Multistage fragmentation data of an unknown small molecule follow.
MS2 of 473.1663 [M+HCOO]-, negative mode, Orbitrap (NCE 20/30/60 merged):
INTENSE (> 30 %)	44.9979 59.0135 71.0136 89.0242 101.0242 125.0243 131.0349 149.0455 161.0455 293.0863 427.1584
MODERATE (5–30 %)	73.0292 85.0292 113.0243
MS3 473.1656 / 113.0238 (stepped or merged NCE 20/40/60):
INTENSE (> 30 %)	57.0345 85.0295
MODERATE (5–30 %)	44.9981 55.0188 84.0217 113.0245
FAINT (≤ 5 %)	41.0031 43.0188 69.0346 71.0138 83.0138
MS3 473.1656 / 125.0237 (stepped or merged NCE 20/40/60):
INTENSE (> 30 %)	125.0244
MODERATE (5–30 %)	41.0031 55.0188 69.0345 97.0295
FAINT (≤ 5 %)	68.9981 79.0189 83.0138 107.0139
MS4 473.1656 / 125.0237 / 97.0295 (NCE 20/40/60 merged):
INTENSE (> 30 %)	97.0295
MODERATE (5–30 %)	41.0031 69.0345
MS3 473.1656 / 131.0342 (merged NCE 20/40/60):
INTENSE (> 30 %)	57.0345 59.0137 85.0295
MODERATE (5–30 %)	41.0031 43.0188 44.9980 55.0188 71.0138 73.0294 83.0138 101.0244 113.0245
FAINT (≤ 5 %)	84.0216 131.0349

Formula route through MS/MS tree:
C21H29O12-, minus C16H24O9 gives C5H5O3-
C21H29O12-, minus C15H24O9 gives C6H5O3-, minus CO gives C5H5O2-
C21H29O12-, minus C16H22O8 gives C5H7O4-
Formula: C20H28O10
Class: Fatty Acyls / Fatty acyl glycosides
Name: Rosarin
Smiles: OCC1OC(OCC2OC(OCC=Cc3ccccc3)C(O)C(O)C2O)C(O)C1O
